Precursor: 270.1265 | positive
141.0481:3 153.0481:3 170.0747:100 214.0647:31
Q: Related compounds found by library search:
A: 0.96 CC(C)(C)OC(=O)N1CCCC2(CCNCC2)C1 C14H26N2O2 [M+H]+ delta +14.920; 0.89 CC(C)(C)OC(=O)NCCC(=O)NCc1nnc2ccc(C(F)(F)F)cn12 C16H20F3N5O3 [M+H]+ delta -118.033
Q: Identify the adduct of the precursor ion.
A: [M+H]+
Q: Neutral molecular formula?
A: C12H19N3O2S
Q: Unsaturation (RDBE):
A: 5
Q: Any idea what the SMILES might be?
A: CC(C)(C)OC(=O)N1CCCC1c1csc(N)n1
Q: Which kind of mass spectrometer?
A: Orbitrap ID-X
Q: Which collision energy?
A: NCE 15
